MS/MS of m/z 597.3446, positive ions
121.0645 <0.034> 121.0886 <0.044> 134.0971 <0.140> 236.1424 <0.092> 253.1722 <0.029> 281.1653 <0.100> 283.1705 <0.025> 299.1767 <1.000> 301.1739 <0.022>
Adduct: [2M+H]+
Neutral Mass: 298.1681
Formula: C18H22N2O2
Precursor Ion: C36H45N4O4+
Smiles: Cc1cccc(C)c1NCC(=O)NCc1cccc(CO)c1
Instrument: Bruker timsTOF Pro 2
Collision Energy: 20/40/60 eV combined
Ccs: 227.8
